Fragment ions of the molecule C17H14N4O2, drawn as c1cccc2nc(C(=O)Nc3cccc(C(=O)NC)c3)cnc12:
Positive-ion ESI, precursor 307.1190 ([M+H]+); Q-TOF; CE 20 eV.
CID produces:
<peaks>
120.045; 4 C7H6NO+
129.045; 39 C8H5N2+
133.077; 13 C8H9N2+
157.040; 10 C9H5N2O+
276.077; 100 C16H10N3O2+
289.109; 24 C17H13N4O+
307.120; 20 C17H15N4O2+
</peaks>
